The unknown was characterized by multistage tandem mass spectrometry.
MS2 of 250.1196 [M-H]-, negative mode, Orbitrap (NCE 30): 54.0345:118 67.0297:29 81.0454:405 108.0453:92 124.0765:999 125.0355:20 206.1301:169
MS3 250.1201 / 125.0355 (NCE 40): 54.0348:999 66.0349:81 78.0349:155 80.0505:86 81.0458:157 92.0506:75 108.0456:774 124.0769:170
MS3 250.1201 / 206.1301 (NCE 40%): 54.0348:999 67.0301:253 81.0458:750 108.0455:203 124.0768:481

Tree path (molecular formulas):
C12H16N3O3-, minus C7H11NO gives C5H5N2O2-
C12H16N3O3-, minus CO2 gives C11H16N3O-
{"formula": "C12H17N3O3", "smiles": "CC1CCN(C(=O)c2c(C(=O)O)cnn2C)CC1"}
